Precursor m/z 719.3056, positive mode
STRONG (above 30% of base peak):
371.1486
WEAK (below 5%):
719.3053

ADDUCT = [2M+Na]+
FORMULA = C20H20N4O2
FRAGMENTS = 371.1486 C20H20N4NaO2+
INSTRUMENT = Bruker timsTOF Pro 2
COLLISION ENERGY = 20/40/60 eV combined
CCS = 268.6
